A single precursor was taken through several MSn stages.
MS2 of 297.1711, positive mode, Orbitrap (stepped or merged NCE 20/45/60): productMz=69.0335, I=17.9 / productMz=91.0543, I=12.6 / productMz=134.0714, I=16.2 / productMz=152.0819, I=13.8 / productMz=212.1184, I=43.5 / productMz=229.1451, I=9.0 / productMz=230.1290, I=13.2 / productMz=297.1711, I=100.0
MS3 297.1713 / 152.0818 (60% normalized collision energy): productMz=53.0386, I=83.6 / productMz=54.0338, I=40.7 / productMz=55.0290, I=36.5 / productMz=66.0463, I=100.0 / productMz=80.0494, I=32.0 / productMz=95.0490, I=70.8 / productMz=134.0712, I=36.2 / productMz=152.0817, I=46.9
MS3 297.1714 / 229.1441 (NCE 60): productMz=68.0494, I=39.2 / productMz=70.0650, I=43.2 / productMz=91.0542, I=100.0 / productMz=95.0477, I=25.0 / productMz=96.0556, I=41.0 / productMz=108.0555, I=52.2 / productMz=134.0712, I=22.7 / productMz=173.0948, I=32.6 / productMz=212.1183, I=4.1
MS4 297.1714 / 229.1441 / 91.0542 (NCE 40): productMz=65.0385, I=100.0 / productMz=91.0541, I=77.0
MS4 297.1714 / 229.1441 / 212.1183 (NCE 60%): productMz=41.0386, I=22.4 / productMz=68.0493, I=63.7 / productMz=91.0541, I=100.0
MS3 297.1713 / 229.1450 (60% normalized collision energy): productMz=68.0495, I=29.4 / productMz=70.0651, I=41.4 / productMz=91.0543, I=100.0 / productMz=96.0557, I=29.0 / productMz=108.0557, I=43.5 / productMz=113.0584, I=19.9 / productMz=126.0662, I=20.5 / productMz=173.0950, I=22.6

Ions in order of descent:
C17H21N4O+, minus C4H4O gives C13H17N4+, minus C6H10N4 gives C7H7+
C17H21N4O+, minus C4H4O gives C13H17N4+, minus H3N gives C13H14N3+
Question: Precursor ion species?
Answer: [M+H]+
Question: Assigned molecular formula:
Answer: C17H20N4O
Question: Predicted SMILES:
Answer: O=C(NC1CCc2nnc(Cc3ccccc3)n2C1)C1CC1
